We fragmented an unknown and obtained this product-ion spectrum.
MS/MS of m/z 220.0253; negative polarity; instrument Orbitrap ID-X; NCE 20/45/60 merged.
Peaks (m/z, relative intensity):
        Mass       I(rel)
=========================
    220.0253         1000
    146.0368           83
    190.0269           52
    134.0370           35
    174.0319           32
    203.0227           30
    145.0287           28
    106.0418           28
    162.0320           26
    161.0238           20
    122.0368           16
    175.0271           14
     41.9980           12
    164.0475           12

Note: [M-H]- assumed; M = 220.0253 + 1.0073 = 221.0326 Da.
Searched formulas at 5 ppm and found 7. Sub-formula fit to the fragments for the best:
C10H7NO5 +0.7 ppm, 97%
C8H9F2NO2S +1.7 ppm, 68%
C5H8ClN5O3 +4.6 ppm, 53%
The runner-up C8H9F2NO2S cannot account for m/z 146.0368, which C10H7NO5 explains as C9H6O2-.
Fragment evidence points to C10H7NO5; deviation +0.7 ppm, 8 rings plus double bonds.
Taking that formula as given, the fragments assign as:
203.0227 C10H5NO4-, loss of HO
190.0269 C10H6O4-, loss of nitric oxide (NO)
174.0319 C10H6O3-, loss of a nitro radical (NO2)
146.0368 C9H6O2-, loss of CNO3
134.0370 C8H6O2-, loss of C2NO3
Identified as 7-Hydroxy-4-methyl-8-nitrocoumarin (C10H7NO5); SMILES: Cc1cc(=O)oc2c([N+](=O)[O-])c(O)ccc12
Classification: Phenylpropanoids and polyketides > Coumarins and derivatives
